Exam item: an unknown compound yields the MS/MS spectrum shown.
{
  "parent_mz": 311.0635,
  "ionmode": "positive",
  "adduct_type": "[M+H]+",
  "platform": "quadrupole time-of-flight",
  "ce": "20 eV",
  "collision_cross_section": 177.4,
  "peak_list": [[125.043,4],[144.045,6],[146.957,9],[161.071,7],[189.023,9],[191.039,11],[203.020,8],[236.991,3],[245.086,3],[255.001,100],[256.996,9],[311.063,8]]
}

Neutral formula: C12H14N4O2S2
Moieties: aniline nitrogen, nitrile, sulfonamide, thiophene, pyrazole
Give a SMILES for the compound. CC(C)(C)c1ccc(S(=O)(=O)Nc2[nH]ncc2C#N)s1
